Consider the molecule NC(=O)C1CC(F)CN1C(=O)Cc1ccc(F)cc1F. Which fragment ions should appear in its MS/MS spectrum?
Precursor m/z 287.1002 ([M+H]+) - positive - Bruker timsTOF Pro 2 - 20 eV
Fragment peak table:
88.055=1.000(C4H7FN+) 242.077=0.238(C12H11F3NO+) 127.035=0.101(C7H5F2+) 270.073=0.059(C13H11F3NO2+) 133.079=0.040(C5H10FN2O+) 243.089=0.035 127.038=0.028 133.076=0.021
CCS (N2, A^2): 158.6
